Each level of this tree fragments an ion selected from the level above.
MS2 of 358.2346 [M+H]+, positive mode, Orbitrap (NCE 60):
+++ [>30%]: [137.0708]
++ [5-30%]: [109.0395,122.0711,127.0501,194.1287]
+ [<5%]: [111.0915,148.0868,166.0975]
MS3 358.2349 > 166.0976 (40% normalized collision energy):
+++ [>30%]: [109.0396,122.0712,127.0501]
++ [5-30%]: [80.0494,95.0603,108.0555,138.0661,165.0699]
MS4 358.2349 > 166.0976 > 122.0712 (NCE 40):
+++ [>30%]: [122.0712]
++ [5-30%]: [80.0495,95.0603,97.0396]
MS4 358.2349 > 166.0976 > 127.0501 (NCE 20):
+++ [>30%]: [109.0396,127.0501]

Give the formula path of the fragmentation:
C18H28N7O+ -(C10H16N4)-> C8H12N3O+ -(C2H4O)-> C6H8N3+
- Neutral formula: C18H27N7O
- Structure, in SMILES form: CCn1nc(C)cc1C(=O)NCCCN1CCN(c2ncccn2)CC1
